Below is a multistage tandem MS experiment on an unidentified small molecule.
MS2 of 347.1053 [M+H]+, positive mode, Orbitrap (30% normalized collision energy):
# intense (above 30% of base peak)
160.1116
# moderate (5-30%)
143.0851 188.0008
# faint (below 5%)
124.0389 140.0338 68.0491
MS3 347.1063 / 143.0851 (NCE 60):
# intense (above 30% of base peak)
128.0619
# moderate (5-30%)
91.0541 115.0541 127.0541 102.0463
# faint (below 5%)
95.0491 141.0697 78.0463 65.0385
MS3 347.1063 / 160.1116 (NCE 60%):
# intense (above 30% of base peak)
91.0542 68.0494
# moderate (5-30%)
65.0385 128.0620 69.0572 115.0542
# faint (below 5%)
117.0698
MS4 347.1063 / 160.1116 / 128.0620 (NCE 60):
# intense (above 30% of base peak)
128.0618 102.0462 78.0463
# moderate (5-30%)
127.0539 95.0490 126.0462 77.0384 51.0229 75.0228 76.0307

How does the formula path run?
C17H19N2O4S+, minus C6H8N2O4S gives C11H11+
C17H19N2O4S+, minus C6H5NO4S gives C11H14N+, minus CH6N gives C10H8+
Elemental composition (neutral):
C17H18N2O4S
Proposed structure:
c1ncc(C(=O)O)cc1S(=O)(=O)N1CCC(Cc2ccccc2)C1
